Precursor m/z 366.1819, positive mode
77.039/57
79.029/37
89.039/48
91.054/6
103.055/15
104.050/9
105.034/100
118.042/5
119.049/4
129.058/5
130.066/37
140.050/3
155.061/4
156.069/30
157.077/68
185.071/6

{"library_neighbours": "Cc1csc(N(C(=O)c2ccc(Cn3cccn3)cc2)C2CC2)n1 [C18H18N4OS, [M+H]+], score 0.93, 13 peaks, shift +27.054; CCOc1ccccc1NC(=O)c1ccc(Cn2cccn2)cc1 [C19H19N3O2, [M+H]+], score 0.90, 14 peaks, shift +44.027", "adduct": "[M+H]+", "neutral_mass": "365.1739", "candidate_formulas": "C21H23N3O3 (+1.9 ppm), C20H28ClNO3 (-3.1 ppm), C18H27N3O3S (-7.4 ppm); 56 CHNOPSFCl formulas within 10 ppm", "formula": "C21H23N3O3", "fragments": "157.077 C10H9N2+; 105.034 C7H5O+; 77.039 C6H5+", "diagnostic_ions": "105.034 = benzoyl, 91.054 = benzyl/tropylium, 77.039 = phenyl", "rdbe": "12", "smiles": "O=C(Nc1cc(OCC)ccc1OCC)c1ccc(Cn2cccn2)cc1", "instrument": "Bruker timsTOF Pro 2", "collision_energy": "60 eV", "ccs": "196.8"}
